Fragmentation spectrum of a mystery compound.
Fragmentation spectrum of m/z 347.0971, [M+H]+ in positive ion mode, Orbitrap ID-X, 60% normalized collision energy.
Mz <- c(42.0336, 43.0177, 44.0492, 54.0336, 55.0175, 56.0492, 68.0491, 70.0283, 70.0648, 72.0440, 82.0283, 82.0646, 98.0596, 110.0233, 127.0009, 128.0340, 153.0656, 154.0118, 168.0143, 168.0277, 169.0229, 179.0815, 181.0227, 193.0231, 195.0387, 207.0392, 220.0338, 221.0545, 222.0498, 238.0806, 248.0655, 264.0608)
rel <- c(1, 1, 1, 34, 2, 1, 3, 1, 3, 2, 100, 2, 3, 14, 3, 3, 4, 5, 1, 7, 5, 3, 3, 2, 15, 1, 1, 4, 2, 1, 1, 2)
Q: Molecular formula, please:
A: C16H15FN4O2S
Q: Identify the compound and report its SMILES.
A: Cc1cc(C(=O)N2CCN(c3nc4ccc(F)cc4s3)CC2)no1
